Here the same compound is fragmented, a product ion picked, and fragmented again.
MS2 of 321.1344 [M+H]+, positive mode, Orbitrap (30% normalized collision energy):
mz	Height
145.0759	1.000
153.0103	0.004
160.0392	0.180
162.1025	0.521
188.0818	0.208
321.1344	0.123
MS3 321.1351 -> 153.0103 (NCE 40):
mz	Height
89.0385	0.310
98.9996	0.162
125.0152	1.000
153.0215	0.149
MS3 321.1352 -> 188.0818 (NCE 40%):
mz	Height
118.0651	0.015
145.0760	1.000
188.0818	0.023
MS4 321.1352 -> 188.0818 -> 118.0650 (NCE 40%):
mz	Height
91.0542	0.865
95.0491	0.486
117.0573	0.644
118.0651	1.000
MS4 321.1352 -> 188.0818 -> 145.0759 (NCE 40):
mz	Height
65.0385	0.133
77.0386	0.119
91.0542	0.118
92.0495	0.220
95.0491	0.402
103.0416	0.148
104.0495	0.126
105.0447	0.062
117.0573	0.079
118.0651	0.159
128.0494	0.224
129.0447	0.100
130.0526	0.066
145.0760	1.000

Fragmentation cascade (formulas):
C18H17N4O2+ -(C8H7NO)-> C10H10N3O+ -(C2H2N2O)-> C8H8N+
C18H17N4O2+ -(C8H7NO)-> C10H10N3O+ -(CHNO)-> C9H9N2+
Question: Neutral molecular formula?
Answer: C18H16N4O2
Question: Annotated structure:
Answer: N(Cc1nc2ccccc2n1C)C(=O)Cc1noc2ccccc12
